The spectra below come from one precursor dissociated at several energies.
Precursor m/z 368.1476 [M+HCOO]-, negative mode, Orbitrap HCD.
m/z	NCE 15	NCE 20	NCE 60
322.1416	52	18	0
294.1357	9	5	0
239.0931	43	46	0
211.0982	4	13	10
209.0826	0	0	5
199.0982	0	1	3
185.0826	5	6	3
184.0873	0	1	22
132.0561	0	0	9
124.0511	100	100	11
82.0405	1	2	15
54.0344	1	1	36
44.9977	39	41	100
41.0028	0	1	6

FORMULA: C16H17N7O
SMILES: c1(C)cc(N2CC(O)(c3cnnn3C)C2)nc(-c2ccccn2)n1
